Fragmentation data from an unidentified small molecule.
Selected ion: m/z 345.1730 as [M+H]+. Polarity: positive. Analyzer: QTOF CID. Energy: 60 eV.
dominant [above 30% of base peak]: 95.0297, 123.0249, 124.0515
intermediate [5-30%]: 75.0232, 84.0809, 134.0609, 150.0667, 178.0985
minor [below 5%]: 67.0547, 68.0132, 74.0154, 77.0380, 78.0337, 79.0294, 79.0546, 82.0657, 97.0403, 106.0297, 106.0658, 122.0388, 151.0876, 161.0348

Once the [M+H]+ adduct is accounted for, M = 345.1730 - 1.0073 = 344.1657 Da.
Mass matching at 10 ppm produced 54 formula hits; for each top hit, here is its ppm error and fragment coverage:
C11H21FN10S +0.5 ppm, 100%
C15H22F2N4O3 -0.8 ppm, 99%
C18H21FN4O2 +2.5 ppm, 100%
C13H22ClFN8 +5.0 ppm, 100%
C11H18F2N10O +7.0 ppm, 100%
C11H21FN10S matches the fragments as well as C18H21FN4O2; still, the formula is C18H21FN4O2 (+2.5 ppm, RDBE 10).
The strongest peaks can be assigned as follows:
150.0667 C7H8N3O+, loss of C11H14FNO
123.0249 C7H4FO+, loss of C11H18N4O
95.0297 C6H4F+, loss of C12H18N4O2
84.0809 C5H10N+, loss of C13H12FN3O2; tetrahydropyridinium (piperidine type)
82.0657 C5H8N+, loss of C13H14FN3O2
79.0294 C4H3N2+, loss of C14H19FN2O2
75.0232 C6H3+, loss of C12H19FN4O2
68.0132 C3H2NO+, loss of C15H20FN3O
The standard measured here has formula C18H21FN4O2 and structure CCOc1cc(N2CCC(NC(=O)c3ccccc3F)CC2)ncn1.
